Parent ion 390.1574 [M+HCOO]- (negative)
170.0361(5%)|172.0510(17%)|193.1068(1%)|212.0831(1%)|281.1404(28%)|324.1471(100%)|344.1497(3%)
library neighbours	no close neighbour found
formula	C17H20FN5O2
fragments	324.1471 C17H18N5O2-, 281.1404 C16H17N4O-, 172.0510 C9H6N3O-
smiles	CC(C)c1noc(CCCNC(=O)NCc2ccc(C#N)cc2F)n1
instrument	Bruker timsTOF Pro 2
collision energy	20 eV
ccs	199.9
